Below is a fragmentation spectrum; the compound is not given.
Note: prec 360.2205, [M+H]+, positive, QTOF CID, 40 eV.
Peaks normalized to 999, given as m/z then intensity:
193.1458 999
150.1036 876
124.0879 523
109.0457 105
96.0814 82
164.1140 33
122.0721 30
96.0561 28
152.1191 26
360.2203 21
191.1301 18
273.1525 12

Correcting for [M+H]+, the parent compound comes out at 360.2205 - 1.0073 = 359.2132 Da.
Taking C19H26FN5O from the 28 candidates at 10 ppm (+3.0 ppm error, RDBE 9).
Product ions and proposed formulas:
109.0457 C7H6F+, loss of C12H21N5O; fluorobenzyl
96.0814 C6H10N+, loss of C13H17FN4O
Bond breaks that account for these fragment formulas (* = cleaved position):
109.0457 *Cc1ccc(F)cc1
96.0814 *CN1CCCC(*)C1
The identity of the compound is CCn1cnnc1C1CCCN(CC(=O)N(C)Cc2ccc(F)cc2)C1, formula C19H26FN5O.
